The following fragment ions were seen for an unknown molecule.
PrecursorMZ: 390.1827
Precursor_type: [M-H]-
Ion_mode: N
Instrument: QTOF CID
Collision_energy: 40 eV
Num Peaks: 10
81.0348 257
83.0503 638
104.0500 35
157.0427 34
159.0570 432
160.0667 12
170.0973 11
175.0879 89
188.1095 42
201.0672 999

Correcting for [M-H]-, the parent compound comes out at 390.1827 + 1.0073 = 391.1900 Da.
Neutral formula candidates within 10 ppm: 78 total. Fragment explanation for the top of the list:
C16H25N9OS -0.8 ppm, 100%
C23H25N3O3 +1.0 ppm, 100%
C20H26FN3O4 -1.9 ppm, 100%
C13H23F2N9O3 +2.0 ppm, 100%
C18H26ClN7O +3.2 ppm, 100%
Fragment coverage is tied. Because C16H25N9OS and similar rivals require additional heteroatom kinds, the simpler C23H25N3O3 is chosen (+1.0 ppm; RDBE 13).
Formulas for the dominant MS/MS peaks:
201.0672 C11H9N2O2-, loss of C12H15NO
188.1095 C12H14NO-, loss of C11H10N2O2
175.0879 C10H11N2O-, loss of C13H13NO2
159.0570 C9H7N2O-, loss of C14H17NO2
104.0500 C7H6N-, loss of C16H18N2O3
83.0503 C5H7O-, loss of C18H17N3O2
81.0348 C5H5O-, loss of C18H19N3O2
Here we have N-(2-oxo-2,3,4,5-tetrahydro-1H-1-benzazepin-7-yl)-2-(2-oxopiperidin-1-yl)-2-phenylacetamide, C23H25N3O3, whose SMILES is c1ccccc1C(C(=O)Nc1ccc2c(c1)CCCC(=O)N2)N1CCCCC1=O.
